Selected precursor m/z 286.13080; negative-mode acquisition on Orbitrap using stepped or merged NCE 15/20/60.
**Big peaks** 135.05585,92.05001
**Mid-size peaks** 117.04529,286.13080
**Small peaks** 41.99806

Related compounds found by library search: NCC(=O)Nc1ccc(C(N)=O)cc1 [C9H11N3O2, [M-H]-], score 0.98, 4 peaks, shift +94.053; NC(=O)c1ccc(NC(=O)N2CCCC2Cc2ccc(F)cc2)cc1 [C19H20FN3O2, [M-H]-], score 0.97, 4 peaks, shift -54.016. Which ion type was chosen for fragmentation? [M-H]-. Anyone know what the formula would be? C14H17N5O2. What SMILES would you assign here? Cc1cc(CNC(=O)Nc2ccc(C(N)=O)cc2)n(C)n1.
